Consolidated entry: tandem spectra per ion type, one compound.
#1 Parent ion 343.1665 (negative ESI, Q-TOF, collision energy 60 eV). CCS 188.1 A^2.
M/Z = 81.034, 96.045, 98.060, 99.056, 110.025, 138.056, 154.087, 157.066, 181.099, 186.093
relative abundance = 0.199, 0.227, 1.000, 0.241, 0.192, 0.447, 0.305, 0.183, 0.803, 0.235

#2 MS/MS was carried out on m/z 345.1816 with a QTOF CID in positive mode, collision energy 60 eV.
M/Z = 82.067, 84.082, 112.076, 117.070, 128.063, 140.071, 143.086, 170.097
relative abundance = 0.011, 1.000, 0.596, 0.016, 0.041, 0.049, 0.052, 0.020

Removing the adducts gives 344.1738 from 343.1665 as [M-H]-, 344.1743 from 345.1816 as [M+H]+.
1. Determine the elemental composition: C19H24N2O4
2. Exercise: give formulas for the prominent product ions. from the [M-H]- precursor, 181.099 C9H13N2O2-, 154.087 C8H12NO2-, 138.056 C7H8NO2-, 99.056 C4H7N2O-, 98.060 C5H8NO-
3. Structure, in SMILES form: O=C(O)c1ccccc1C1CCN(C(=O)CN2CCCCC2=O)CC1
